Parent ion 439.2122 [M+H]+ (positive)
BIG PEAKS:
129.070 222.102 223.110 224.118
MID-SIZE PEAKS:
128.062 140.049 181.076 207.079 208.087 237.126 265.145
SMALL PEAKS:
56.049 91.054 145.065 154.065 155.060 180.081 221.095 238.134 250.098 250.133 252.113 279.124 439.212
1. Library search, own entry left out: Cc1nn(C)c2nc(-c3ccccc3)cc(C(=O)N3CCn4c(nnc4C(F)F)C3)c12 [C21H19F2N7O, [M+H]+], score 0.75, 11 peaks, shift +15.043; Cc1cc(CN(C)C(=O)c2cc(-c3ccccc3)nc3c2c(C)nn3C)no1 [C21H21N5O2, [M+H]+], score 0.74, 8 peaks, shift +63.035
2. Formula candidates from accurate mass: C27H26N4O2 (-1.5 ppm), C21H37Cl2FN2S (+2.4 ppm), C21H31ClF4N2O (-2.7 ppm); 73 CHNOPSFCl formulas within 5 ppm
3. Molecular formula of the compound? C27H26N4O2
4. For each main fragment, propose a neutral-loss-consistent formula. 224.118 C14H14N3+; 222.102 C14H12N3+; 129.070 C10H9+
5. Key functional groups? amide; benzene ring; pyridine; morpholine; pyrazole
6. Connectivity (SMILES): Cc1nn(C)c2nc(-c3ccccc3)cc(C(=O)N3CCOC4(CCc5ccccc54)C3)c12
7. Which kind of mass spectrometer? Orbitrap ID-X
8. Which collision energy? NCE 60%
